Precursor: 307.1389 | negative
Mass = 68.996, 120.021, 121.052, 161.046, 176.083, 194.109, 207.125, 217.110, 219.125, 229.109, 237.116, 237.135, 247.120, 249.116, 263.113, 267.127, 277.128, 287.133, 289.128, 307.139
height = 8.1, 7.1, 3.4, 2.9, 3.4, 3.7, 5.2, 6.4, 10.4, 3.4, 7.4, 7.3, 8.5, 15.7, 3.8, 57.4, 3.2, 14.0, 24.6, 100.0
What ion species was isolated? [M-H]-
What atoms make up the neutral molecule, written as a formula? C12H19F3N4O2
What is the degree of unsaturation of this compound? 4
Resolved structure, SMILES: CC(C)(C)C(NC(=O)c1cnn(CCO)c1N)C(F)(F)F
Instrument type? Bruker timsTOF Pro 2
CE: stepped 20/40/60 eV
CCS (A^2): 167.2
